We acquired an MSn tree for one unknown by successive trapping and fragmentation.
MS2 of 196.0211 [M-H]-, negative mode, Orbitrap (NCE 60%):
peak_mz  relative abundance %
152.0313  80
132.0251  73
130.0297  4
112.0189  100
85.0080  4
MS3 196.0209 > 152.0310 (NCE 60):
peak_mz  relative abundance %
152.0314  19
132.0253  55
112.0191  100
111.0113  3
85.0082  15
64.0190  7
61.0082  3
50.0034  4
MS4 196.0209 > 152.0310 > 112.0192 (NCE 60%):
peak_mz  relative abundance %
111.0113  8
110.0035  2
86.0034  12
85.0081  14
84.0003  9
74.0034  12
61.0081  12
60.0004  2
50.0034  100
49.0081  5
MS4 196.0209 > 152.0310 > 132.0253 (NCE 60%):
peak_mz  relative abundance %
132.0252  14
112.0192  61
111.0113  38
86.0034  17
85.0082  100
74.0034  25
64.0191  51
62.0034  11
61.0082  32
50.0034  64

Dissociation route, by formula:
C9H4F2NO2- -(CO2)-> C8H4F2N- -(F2H2)-> C8H2N-
C9H4F2NO2- -(CO2)-> C8H4F2N- -(FH)-> C8H3FN-
- Based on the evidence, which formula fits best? C9H5F2NO2
- Proposed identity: 4,5-DIFLUORO-1H-INDOLE-2-CARBOXYLIC ACID
- Structure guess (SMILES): O=C(O)c1cc2c(F)c(F)ccc2[nH]1
